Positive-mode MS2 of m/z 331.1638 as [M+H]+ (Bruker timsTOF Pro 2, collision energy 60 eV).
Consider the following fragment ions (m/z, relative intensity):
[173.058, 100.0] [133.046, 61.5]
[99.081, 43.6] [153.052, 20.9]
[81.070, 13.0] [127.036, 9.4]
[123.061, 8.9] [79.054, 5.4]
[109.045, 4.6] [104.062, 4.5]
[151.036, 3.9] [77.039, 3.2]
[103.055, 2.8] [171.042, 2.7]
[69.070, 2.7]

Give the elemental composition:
C16H21F3N2O2
Please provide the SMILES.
Cc1cc(C(F)(F)F)ccc1CNC(=O)NCC1CCOCC1
